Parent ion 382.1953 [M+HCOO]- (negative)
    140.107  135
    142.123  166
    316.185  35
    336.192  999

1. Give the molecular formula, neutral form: C15H26F3N3O2
2. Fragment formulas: 336.192 C15H25F3N3O2-; 316.185 C15H24F2N3O2-; 142.123 C8H16NO-; 140.107 C8H14NO-
3. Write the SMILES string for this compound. CN(CC1CCCCC1O)C(=O)NC1CCN(CC(F)(F)F)C1
4. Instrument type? Bruker timsTOF Pro 2
5. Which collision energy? stepped 20/40/60 eV
6. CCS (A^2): 188.6
